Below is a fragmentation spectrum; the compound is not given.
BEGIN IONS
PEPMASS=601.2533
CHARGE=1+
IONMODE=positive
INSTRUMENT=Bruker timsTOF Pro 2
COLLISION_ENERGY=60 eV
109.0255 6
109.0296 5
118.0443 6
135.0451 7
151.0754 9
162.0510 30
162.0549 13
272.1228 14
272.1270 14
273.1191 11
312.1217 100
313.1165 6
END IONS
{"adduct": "[2M+Na]+", "formula": "C16H19NO4", "smiles": "c1(C(CO)N(C)C(=O)c2occc2C)ccc(OC)cc1"}
